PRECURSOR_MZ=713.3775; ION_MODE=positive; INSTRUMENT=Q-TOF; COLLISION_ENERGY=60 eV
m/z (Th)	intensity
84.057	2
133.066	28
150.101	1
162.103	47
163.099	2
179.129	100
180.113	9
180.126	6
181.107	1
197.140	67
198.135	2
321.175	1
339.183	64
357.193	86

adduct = [2M+H]+
neutral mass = 356.1848
formula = C19H24N4O3
groups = amide; alcohol; benzene ring
smiles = Cn1cnnc1C1CC(O)C(CNC(=O)Cc2ccc3c(c2)CCO3)C1
